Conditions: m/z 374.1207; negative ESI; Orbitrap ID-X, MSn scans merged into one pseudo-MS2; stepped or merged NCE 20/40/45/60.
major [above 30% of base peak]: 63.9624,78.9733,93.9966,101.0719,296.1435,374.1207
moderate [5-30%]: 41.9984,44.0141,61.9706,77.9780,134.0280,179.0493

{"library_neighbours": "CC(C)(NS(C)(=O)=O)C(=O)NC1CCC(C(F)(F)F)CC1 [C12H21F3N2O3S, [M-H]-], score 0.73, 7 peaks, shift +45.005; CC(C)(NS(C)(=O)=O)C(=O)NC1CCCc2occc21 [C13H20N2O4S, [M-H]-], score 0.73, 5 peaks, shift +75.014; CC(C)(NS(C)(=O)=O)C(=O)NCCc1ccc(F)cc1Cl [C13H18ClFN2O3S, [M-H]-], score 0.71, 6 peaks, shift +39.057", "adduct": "[M-H]-", "formula": "C15H25N3O4S2", "precursor_ion": "C15H24N3O4S2-", "fragments": "296.1435 C14H22N3O2S-; 179.0493 C5H11N2O3S-; 134.0280 C4H8NO2S-; 101.0719 C4H9N2O-; 93.9966 CH4NO2S-; 78.9733 HNO2S-; 63.9624 O2S-; 41.9984 CNO-", "smiles": "CC(C)(NS(C)(=O)=O)C(=O)NCC(c1cccs1)N1CCOCC1"}
